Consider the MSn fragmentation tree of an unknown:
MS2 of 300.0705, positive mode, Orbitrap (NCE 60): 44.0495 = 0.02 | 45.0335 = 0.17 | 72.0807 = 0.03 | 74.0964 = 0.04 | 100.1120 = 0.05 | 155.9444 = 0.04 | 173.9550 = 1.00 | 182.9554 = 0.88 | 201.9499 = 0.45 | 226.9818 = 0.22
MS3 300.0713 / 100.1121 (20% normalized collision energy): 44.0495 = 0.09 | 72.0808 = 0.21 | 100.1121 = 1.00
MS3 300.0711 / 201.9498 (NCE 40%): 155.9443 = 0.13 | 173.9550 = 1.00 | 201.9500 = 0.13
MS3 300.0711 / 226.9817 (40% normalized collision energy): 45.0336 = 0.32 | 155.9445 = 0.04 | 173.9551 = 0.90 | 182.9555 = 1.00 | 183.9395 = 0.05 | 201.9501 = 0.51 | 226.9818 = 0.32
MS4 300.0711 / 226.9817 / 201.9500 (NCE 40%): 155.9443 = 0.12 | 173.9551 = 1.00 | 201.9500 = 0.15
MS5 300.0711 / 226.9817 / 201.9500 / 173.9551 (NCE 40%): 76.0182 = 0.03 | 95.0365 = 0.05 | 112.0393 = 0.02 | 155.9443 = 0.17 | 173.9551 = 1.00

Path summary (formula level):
C12H19BrN3O+, minus C6H5BrN2O gives C6H14N+
C12H19BrN3O+, minus C4H11N gives C8H8BrN2O+
- What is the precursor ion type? [M+H]+
- Candidate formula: C12H18BrN3O
- Structure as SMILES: CCN(CC)CCNC(=O)c1ccc(Br)cn1
